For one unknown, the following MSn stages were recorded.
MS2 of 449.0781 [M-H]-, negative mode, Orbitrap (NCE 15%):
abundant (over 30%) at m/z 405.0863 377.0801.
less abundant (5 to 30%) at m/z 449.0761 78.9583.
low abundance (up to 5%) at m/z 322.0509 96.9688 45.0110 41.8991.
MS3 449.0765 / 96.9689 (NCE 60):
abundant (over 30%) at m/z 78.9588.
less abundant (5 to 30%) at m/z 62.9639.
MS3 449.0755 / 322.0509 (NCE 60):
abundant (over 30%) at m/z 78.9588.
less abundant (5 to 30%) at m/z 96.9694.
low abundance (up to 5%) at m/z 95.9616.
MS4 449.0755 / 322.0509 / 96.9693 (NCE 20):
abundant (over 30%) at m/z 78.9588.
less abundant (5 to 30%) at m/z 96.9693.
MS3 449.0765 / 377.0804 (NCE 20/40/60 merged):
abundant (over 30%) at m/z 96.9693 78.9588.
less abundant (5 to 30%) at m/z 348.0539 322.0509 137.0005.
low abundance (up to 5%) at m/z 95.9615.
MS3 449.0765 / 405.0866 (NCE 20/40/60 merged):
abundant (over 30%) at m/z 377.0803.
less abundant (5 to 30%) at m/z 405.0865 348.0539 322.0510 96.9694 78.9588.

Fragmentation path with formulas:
C17H15FN6O6P-, minus C17H13FN6O2 gives H2O4P-
C17H15FN6O6P-, minus CO2 gives C16H15FN6O4P-
Question: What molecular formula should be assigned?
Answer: C17H16FN6O6P
Question: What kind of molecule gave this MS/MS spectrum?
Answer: Organoheterocyclic compounds > Pyridines and derivatives > Phenylpyridines
Question: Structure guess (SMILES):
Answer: Cn1nnc(-c2ccc(-c3ccc(N4CC(COP(=O)(O)O)OC4=O)cc3F)cn2)n1
Question: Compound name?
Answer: Tedizolid phosphate
